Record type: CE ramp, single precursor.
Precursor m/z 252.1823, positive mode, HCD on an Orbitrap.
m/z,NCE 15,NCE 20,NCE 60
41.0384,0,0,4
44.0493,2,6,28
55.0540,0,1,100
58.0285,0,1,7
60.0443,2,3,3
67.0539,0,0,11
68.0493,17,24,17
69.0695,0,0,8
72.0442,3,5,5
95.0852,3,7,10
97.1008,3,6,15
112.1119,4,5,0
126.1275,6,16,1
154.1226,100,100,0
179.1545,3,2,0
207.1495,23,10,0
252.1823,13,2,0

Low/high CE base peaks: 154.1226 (C9H16NO+) / 55.0540 (C4H7+).
{"adduct": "[M+H]+", "fragments": "154.1226 C9H16NO+, 126.1275 C8H16N+, 97.1008 C7H13+, 95.0852 C7H11+, 68.0493 C4H6N+, 67.0539 C5H7+, 55.0540 C4H7+, 44.0493 C2H6N+", "formula": "C12H21N5O", "smiles": "NCc1cn(CC(=O)NCC2CCCCC2)nn1"}
